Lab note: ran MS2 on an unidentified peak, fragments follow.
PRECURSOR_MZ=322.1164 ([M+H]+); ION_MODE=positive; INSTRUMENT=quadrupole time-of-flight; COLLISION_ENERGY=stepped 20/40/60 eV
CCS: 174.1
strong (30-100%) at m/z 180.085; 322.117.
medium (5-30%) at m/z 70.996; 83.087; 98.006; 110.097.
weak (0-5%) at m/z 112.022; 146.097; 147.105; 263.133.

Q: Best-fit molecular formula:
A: C14H19N5S2
Q: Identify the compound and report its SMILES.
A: Nc1cc(N)nc(SCc2csc(C3CCCCC3)n2)n1
